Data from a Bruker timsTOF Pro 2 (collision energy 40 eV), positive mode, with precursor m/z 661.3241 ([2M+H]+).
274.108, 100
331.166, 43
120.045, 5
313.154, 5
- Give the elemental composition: C18H22N2O4
- Proposed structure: O=C(CC1(C(=O)O)CCCC1)Nc1ccc(C(=O)NC2CC2)cc1
